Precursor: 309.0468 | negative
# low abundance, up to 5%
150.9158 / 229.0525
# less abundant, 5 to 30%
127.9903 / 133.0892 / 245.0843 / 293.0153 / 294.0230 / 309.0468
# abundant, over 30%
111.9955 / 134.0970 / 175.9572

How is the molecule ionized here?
[M-H]-
Neutral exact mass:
310.0543
Which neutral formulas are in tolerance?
C14H15ClN2O2S (-0.6 ppm), C8H14ClF3N2O5 (-0.8 ppm), C11H18O6S2 (-1.3 ppm), C10H13F3N4S2 (+2.3 ppm); 42 CHNOPSFCl formulas within 5 ppm
Molecular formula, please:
C14H15ClN2O2S
Formula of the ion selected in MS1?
C14H14ClN2O2S-
Can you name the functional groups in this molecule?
aniline nitrogen; sulfonamide; benzene ring; pyridine; aryl chloride
In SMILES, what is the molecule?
CC(C)c1ccc(NS(=O)(=O)c2ccc(Cl)nc2)cc1
MS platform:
Orbitrap ID-X
Collision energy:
NCE 60
